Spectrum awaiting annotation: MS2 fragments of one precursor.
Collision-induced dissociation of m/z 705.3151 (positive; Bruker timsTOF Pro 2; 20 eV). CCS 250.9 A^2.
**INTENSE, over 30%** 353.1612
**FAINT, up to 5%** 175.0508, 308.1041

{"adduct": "[2M+H]+", "neutral_mass": "352.1535", "precursor_ion": "C38H41N8O6+", "fragments": "353.1612 C19H21N4O3+", "formula": "C19H20N4O3", "groups": "amide; benzene ring; furan; pyrazole", "smiles": "N(Cc1cccc(C(=O)NCC)c1)C(=O)c1cn(C)nc1-c1ccoc1"}
